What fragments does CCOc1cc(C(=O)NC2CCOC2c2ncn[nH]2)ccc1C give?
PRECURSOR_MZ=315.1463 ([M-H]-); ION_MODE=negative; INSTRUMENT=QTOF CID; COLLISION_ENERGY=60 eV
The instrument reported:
Intense (above 30% of base peak)	96.020 [C3H2N3O-]
Moderate (5-30%)	68.025 [C2H2N3-] / 98.036 [C3H4N3O-] / 106.041 [C5H4N3-] / 107.036 [C4H3N4-] / 108.055 [C5H6N3-] / 153.078 [C6H9N4O-] / 160.039 [C9H6NO2-] / 173.049 / 174.056 [C10H8NO2-] / 212.082 [C12H10N3O-] / 214.062
Faint (below 5%)	82.040 [C3H4N3-] / 107.050 [C7H7O-] / 123.067 [C5H7N4-] / 132.045 [C8H6NO-] / 186.055 [C11H8NO2-] / 188.071 [C11H10NO2-] / 209.083 [C12H9N4-] / 237.077 [C13H9N4O-]
Collision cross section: 187.0
